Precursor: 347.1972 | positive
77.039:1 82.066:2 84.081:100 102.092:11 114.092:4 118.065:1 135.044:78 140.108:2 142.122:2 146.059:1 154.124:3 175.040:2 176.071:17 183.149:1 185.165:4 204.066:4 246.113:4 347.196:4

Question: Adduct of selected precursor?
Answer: [M+H]+
Question: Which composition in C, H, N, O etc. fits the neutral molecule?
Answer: C19H26N2O4
Question: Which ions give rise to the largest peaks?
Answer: 176.071 C10H10NO2+, 135.044 C8H7O2+, 84.081 C5H10N+
Question: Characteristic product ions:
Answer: 135.044 = methylenedioxybenzyl or methoxybenzoyl; 84.081 = tetrahydropyridinium (piperidine type)
Question: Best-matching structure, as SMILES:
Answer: CC1CN(C2CCN(C(=O)Cc3ccc4c(c3)OCO4)CC2)CCO1
Question: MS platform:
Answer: Bruker timsTOF Pro 2
Question: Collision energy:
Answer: 40 eV
Question: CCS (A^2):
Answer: 172.7
